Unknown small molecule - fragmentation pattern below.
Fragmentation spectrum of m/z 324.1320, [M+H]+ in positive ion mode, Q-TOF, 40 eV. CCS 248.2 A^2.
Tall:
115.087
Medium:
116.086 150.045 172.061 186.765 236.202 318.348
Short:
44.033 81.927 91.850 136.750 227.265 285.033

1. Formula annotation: C16H16F3N3O
2. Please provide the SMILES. C(=O)(Cc1ccccc1C)N1CCc2[nH]nc(C(F)(F)F)c2C1
